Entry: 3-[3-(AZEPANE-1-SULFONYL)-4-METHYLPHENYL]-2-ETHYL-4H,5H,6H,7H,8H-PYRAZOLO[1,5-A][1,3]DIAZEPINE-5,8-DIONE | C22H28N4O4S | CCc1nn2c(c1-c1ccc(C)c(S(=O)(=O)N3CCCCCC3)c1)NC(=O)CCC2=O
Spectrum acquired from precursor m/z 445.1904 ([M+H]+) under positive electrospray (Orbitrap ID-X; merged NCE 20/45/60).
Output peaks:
S > 30 %: 445.1900, 98.0961
M 5–30 %: 282.1237, 70.0648, 254.1285, 212.1180, 57.0570, 240.1129
